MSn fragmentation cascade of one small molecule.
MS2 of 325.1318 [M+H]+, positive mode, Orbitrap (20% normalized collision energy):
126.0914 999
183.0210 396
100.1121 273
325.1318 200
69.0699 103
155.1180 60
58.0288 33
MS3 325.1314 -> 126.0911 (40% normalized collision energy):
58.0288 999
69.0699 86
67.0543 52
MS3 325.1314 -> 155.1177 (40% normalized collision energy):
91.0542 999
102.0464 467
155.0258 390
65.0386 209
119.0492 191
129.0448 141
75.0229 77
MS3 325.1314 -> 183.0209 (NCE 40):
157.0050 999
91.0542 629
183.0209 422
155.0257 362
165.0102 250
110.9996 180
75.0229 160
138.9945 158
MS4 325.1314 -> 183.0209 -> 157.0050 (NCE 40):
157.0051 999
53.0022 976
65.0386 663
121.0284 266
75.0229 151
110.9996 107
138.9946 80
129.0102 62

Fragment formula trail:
C16H22ClN2O3+ -(C9H10ClNO2)-> C7H12NO+
C16H22ClN2O3+ -(C8H7ClO2)-> C8H15N2O+
C16H22ClN2O3+ -(C7H14N2O)-> C9H8ClO2+ -(C2H2)-> C7H6ClO2+
formula: C16H21ClN2O3
smiles: CN(C(=O)NCc1cc(Cl)c2c(c1)OCCO2)C1CCCC1
